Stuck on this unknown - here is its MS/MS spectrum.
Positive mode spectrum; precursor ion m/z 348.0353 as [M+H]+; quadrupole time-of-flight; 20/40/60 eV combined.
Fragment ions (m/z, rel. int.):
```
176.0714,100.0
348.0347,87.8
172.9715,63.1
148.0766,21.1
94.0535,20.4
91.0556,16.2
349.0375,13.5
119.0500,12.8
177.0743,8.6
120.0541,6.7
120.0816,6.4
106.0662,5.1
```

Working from [M+H]+: M = 348.0353 - 1.0073 = 347.0280 Da.
Allowing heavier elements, C15H14BrN3O2 fits at +3.1 ppm (RDBE 10).
Explained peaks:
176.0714 C10H10NO2+, loss of C5H5BrN2
172.9715 C5H6BrN2+, loss of C10H9NO2
148.0766 C9H10NO+, loss of C6H5BrN2O
94.0535 C5H6N2+, loss of C10H9BrNO2
91.0556 C7H7+, loss of C8H8BrN3O2; benzyl/tropylium
Compound: CC(Nc1cncc(Br)c1)c1ccc2c(c1)NC(=O)CO2; Formula: C15H14BrN3O2
